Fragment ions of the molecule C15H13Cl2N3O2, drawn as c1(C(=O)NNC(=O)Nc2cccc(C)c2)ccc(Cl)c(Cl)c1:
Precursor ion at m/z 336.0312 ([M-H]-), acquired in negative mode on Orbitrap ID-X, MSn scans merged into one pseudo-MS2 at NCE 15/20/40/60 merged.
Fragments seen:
41.9983 9 CNO-
57.0092 22 CHN2O-
202.9777 100 C7H5Cl2N2O-
336.0307 12 C15H12Cl2N3O2-
